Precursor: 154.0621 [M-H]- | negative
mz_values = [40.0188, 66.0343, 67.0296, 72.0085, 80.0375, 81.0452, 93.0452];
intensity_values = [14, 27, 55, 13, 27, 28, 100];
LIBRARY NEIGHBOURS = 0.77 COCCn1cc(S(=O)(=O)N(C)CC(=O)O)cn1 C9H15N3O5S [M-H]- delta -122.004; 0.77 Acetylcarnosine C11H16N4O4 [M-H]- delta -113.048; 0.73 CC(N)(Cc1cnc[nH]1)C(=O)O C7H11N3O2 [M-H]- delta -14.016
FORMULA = C6H9N3O2
PRECURSOR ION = C6H8N3O2-
FRAGMENTS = 93.0452 C5H5N2-, 81.0452 C4H5N2-, 80.0375 C4H4N2-, 67.0296 C3H3N2-, 66.0343 C4H4N-
NP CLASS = Amino acids and Peptides / Small peptides
NAME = L-histidine
SMILES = NC(Cc1cnc[nH]1)C(=O)O
REPORTED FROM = Caenorhabditis elegans, Phaseolus vulgaris, Trigonella foenum-graecum and others
INSTRUMENT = Orbitrap ID-X
COLLISION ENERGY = 60% (normalized)
